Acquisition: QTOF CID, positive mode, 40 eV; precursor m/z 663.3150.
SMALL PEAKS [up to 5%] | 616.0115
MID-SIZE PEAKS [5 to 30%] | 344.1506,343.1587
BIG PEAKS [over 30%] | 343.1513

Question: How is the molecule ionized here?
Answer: [2M+Na]+
Question: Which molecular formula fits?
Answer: C19H20N4O
Question: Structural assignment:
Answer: N1(C(=O)c2ccc(C#N)c(C)n2)c2ccccc2N(C)CCC1C
